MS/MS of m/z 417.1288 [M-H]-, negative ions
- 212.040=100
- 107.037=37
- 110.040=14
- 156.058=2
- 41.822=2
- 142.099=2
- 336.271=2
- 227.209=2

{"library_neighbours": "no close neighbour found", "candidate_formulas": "C21H23FN2O4S (-0.4 ppm), C19H17F3N6O2 (-1.0 ppm), C16H24ClFN6O2S (+1.6 ppm), C14H20F6N6S (-3.2 ppm), C11H22Cl2F2N10O (+9.0 ppm); 201 CHNOPSFCl formulas within 10 ppm", "formula": "C21H23FN2O4S", "precursor_ion": "C21H22FN2O4S-", "smiles": "O=C(Nc1ccc(F)cc1)C1CCN(S(=O)(=O)c2ccc(OC3CC3)cc2)CC1", "instrument": "Bruker timsTOF Pro 2", "collision_energy": "60 eV", "ccs": "208.7"}
